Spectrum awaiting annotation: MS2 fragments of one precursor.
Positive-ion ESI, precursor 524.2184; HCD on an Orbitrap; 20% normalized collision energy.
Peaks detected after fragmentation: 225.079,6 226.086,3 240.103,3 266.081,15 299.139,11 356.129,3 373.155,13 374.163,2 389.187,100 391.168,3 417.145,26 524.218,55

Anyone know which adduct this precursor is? [M+H]+. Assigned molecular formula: C31H29N3O5. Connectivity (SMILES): COc1ccc(C2Nc3cccc(O)c3C(=O)N2Cc2ccccc2)cc1COc1ccc(NC(C)=O)cc1.
